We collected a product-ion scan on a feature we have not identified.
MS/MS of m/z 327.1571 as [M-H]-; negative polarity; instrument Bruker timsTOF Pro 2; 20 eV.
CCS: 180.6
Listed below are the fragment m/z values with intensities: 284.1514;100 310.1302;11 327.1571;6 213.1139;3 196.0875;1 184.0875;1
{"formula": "C16H20N6O2", "groups": "amide, urea, benzene ring, pyrrolidine", "smiles": "CC(NC(N)=O)C(=O)N1CCCC1c1nc(-c2ccccc2)n[nH]1", "name": "{1-oxo-1-[2-(3-phenyl-1H-1,2,4-triazol-5-yl)pyrrolidin-1-yl]propan-2-yl}urea"}
